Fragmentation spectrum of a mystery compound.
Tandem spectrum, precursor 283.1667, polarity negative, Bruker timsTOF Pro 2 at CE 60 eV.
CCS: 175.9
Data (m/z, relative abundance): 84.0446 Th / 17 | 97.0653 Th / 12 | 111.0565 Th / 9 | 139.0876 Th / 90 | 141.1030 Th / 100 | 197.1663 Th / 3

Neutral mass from [M-H]-: 283.1667 + 1.0073 = 284.1740 Da.
Candidate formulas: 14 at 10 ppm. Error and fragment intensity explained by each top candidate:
C14H24N2O4 +1.3 ppm, 100%
C15H20N6 -3.4 ppm, 96%
C8H25N6O3P +4.9 ppm, 57%
C12H21FN6O -7.4 ppm, 100%
C12H23F3N2O2 +9.9 ppm, 57%
Coverage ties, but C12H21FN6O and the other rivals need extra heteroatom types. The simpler C14H24N2O4 is right (+1.3 ppm; RDBE 4).
Annotated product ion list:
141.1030 C7H13N2O-, loss of C7H10O3
139.0876 C7H11N2O-, loss of C7H12O3
111.0565 C5H7N2O-, loss of C9H16O3
97.0653 C6H9O-, loss of C8H14N2O3
84.0446 C4H6NO-, loss of C10H17NO3
Fragment-to-structure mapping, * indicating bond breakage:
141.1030 *N1CCCC(NC(C)=O)C1
139.0876 *N1CCCC(NC(C)=O)C1
Conclusion: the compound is CC(=O)NC1CCCN(C(=O)CC(C)(C)CC(=O)O)C1, formula C14H24N2O4.
Because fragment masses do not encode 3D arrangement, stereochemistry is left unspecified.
